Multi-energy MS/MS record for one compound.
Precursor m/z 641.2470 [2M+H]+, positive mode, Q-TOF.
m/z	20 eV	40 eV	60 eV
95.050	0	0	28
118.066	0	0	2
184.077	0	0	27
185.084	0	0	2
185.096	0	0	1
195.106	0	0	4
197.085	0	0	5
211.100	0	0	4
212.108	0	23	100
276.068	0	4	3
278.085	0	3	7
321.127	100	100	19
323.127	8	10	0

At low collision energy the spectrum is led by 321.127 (C16H21N2O3S+); at high energy, 212.108 (C14H14NO+) takes over.
Fragments	321.127 C16H21N2O3S+, 212.108 C14H14NO+, 184.077 C12H10NO+, 95.050 C6H7O+
Formula	C16H20N2O3S
Smiles	CN(C)S(=O)(=O)c1ccc2c(c1)N(C(=O)C1=CCCC1)CC2
Name	1-(cyclopent-1-ene-1-carbonyl)-N,N-dimethyl-2,3-dihydro-1H-indole-6-sulfonamide
